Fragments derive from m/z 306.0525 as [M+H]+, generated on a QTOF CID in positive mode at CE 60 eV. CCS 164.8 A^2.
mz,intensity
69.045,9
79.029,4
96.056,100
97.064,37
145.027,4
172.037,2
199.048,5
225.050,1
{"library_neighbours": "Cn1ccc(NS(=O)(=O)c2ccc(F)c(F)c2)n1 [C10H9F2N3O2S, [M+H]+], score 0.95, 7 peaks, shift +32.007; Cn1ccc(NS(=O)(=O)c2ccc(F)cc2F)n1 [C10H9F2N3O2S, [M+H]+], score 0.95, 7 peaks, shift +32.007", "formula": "C11H10F3N3O2S", "smiles": "Cn1ccc(NS(=O)(=O)c2ccc(C(F)(F)F)cc2)n1"}
